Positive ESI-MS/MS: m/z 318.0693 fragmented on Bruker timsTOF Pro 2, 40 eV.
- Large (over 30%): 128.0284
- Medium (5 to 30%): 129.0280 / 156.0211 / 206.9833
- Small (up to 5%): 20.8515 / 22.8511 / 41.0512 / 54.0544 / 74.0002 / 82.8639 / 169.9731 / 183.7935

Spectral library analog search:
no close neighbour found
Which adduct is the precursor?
[M+Na]+
Neutral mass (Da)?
295.0802
What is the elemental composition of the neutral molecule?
C10H15F2N3O3S
If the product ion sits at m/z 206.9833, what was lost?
C4H11F2N
SMILES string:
Cc1onc(N)c1S(=O)(=O)NC1CCC(F)(F)CC1
